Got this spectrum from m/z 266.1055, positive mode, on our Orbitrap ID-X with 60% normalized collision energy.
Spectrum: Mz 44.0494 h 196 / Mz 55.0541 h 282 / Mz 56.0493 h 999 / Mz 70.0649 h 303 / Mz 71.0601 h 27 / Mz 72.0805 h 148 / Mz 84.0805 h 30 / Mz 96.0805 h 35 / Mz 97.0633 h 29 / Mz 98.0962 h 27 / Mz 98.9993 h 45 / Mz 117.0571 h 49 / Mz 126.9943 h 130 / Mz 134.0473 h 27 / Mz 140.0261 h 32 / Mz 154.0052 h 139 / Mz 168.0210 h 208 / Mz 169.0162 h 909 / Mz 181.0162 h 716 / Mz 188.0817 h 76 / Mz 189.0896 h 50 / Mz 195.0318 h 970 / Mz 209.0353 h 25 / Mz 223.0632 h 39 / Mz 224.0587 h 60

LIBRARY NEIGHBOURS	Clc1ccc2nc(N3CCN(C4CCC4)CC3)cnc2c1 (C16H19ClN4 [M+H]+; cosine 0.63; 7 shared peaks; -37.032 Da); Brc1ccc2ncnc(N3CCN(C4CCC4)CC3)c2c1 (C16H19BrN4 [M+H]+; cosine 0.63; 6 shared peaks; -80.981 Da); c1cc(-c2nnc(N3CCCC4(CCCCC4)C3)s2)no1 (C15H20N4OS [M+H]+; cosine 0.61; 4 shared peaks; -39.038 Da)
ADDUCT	[M+H]+
FORMULA	C13H16ClN3O
FRAGMENTS	195.0318 C9H8ClN2O+; 181.0162 C8H6ClN2O+; 169.0162 C7H6ClN2O+; 72.0805 C4H10N+; 70.0649 C4H8N+; 56.0493 C3H6N+; 55.0541 C4H7+; 44.0494 C2H6N+
SMILES	CC1CCN(c2nc3cc(Cl)ccc3o2)CCN1
